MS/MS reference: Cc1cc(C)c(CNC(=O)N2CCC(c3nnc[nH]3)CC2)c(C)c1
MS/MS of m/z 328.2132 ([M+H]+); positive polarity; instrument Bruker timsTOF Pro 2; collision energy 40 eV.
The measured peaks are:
105.0706 6
133.1022 100
136.0883 7
151.1000 2
153.1150 4
179.0942 10
